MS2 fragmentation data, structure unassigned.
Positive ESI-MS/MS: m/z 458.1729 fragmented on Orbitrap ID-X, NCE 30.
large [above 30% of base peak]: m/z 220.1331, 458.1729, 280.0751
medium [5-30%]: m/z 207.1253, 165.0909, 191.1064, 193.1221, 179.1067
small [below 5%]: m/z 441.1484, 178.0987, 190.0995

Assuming [M+H]+, subtracting the adduct gives 458.1729 - 1.0073 = 457.1656 Da for the neutral.
A 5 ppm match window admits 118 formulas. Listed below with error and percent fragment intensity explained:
C16H24FN9O4S +0.1 ppm, 100%
C24H20FN7O2 -1.4 ppm, 100%
C23H27N3O5S -3.3 ppm, 100%
The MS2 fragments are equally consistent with C23H27N3O5S and with C24H20FN7O2; C23H27N3O5S is the formula (-3.3 ppm, RDBE 12).
Assign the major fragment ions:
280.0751 C12H14N3O3S+, loss of C11H14O2
220.1331 C13H18NO2+, loss of C10H10N2O3S
207.1253 C12H17NO2+, loss of C11H11N2O3S
193.1221 C12H17O2+, loss of C11H11N3O3S
191.1064 C12H15O2+, loss of C11H13N3O3S
179.1067 C11H15O2+, loss of C12H13N3O3S
165.0909 C10H13O2+, loss of C13H15N3O3S
Interpreted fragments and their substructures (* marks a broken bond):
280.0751 *CN(*)Cc1nc2sc(C(=O)OCC)c(C)c2c(=O)[nH]1
220.1331 *CN1CCc2cc(OC)c(OC)cc2C1C
207.1253 *N1CCc2cc(OC)c(OC)cc2C1C
193.1221 *CCc1cc(OC)c(OC)cc1C(*)C
Solution: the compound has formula C23H27N3O5S and SMILES CCOC(=O)c1sc2nc(CN3CCc4cc(OC)c(OC)cc4C3C)[nH]c(=O)c2c1C.
